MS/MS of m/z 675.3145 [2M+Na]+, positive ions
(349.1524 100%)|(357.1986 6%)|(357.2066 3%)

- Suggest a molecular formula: C19H22N2O3
- Instrument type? Bruker timsTOF Pro 2
- Energy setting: 20 eV
- Collision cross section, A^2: 277.7
